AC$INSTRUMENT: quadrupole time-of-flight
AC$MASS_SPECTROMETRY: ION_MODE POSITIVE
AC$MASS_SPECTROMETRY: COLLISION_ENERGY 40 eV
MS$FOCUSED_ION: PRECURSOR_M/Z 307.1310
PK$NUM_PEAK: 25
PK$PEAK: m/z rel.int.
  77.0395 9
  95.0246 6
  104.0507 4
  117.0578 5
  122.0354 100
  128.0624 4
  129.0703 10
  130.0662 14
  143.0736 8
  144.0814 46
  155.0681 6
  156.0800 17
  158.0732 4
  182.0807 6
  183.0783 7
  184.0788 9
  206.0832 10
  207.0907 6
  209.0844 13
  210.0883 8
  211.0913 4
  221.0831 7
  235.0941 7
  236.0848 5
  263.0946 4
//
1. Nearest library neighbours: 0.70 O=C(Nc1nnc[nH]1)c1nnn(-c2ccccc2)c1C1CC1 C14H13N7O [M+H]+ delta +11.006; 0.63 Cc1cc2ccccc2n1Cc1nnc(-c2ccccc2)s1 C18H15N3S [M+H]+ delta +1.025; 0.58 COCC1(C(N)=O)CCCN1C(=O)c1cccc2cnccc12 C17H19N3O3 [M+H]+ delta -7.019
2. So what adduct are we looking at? [M+H]+
3. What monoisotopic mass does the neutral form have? 306.1229
4. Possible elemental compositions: C9H20F2N2O7 (-0.4 ppm), C16H14N6O (+2.7 ppm), C14H24FO2PS (+6.1 ppm); 43 CHNOPSFCl formulas within 10 ppm
5. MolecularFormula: C16H14N6O
6. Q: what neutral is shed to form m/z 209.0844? C4H6N2O
7. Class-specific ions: 77.0395 = phenyl
8. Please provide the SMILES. O=C(Nc1cncnc1)c1nnn(-c2ccccc2)c1C1CC1
